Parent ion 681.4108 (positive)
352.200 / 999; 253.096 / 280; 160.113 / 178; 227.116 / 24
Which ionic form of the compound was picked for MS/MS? [2M+Na]+. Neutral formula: C19H27N3O2. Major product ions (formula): 352.200 C19H27N3NaO2+, 253.096 C13H14N2NaO2+, 160.113 C11H14N+. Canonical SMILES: O=C(CN1CCC(c2ccccc2)C1)NC(=O)NC1CCCCC1. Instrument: Bruker timsTOF Pro 2. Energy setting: stepped 20/40/60 eV. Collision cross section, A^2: 278.1.
